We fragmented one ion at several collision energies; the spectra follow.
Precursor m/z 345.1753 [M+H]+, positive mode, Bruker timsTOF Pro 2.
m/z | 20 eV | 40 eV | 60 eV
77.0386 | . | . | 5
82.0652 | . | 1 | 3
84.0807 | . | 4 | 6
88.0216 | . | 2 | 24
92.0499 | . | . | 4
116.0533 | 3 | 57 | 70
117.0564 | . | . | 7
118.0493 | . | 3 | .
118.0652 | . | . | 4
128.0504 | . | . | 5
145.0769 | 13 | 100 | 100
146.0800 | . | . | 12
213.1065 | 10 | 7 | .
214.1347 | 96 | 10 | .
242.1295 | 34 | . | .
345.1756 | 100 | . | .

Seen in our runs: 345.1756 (C18H25N4OS+) tops the low-energy scan, 145.0769 (C9H9N2+) tops the high-energy scan.
fragments	242.1295 C14H16N3O+; 214.1347 C13H16N3+; 213.1065 C10H17N2OS+; 145.0769 C9H9N2+; 116.0533 C5H10NS+; 88.0216 C3H6NS+
formula	C18H24N4OS
smiles	C1CCN(Cc2nc3ccccc3n2C)C1C(=O)N1CCSCC1
